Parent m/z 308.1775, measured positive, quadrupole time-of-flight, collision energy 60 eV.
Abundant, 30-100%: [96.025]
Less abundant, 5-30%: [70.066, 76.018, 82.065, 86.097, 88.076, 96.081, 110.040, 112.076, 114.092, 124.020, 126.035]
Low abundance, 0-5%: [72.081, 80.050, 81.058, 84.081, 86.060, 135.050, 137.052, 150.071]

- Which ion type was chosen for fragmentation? [M+H]+
- Neutral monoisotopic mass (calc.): 307.1696
- What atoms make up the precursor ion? C16H23FN3O2+
- Assigned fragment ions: 126.035 C6H5FNO+, 124.020 C6H3FNO+, 114.092 C6H12NO+, 112.076 C6H10NO+, 96.025 C5H3FN+, 88.076 C4H10NO+, 86.097 C5H12N+, 70.066 C4H8N+
- m/z 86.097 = C5H12N+
- what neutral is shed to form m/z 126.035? C10H18N2O
- Formula: C16H22FN3O2
- double_bond_equivalents: 7
- What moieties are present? amide; tertiary amine; pyridine; morpholine; aryl fluoride
- 2D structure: CN1CCOC(CN(CC2CC2)C(=O)c2ccc(F)cn2)C1
